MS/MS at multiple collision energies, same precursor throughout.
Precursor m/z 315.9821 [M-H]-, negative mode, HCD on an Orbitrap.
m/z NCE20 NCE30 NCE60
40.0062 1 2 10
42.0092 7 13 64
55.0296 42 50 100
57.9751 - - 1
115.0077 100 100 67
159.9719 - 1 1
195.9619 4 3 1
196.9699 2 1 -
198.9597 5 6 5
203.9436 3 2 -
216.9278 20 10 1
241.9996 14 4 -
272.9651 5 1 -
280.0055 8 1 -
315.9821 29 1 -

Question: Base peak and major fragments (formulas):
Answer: 216.9278 C8H3Cl2OS-; 115.0077 C2H3N4S-
Question: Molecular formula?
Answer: C10H9Cl2N5OS
Question: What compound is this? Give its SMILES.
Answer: Cn1nnnc1SCC(=O)Nc1ccc(Cl)cc1Cl
